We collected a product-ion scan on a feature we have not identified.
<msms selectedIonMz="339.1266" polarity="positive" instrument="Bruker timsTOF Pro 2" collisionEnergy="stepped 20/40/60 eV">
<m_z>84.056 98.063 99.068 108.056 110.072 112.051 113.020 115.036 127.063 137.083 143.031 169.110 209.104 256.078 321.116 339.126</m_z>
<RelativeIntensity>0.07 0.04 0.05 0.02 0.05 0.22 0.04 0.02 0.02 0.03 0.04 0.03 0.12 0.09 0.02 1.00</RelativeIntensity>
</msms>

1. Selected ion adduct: [M+H]+
2. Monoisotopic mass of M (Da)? 338.1190
3. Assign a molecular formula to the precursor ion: C15H17F2N4O3+
4. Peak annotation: 256.078 C12H12F2NO3+, 143.031 C7H5F2O+, 113.020 C6H3F2+, 84.056 C3H6N3+
5. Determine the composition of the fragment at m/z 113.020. C6H3F2+
6. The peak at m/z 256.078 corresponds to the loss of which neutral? C3H5N3
7. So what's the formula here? C15H16F2N4O3
8. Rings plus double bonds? 9
9. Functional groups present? amide; benzene ring; morpholine; aryl fluoride
10. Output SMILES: Cn1cnnc1C1CN(C(=O)COc2ccc(F)c(F)c2)CCO1
